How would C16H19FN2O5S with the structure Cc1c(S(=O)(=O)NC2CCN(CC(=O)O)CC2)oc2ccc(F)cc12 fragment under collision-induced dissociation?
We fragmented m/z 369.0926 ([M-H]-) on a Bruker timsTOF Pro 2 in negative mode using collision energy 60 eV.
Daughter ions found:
<mass>77.965 101.039 119.031 121.045 137.041 148.032 149.041 163.055</mass>
<y>16 29 6 100 19 8 47 6</y>
<ion>"NO2S-" "C8H5-" "C8H4F-" "C8H6F-" "C8H6FO-" "C9H5FO-" "C9H6FO-" ""</ion>
CCS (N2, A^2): 197.2
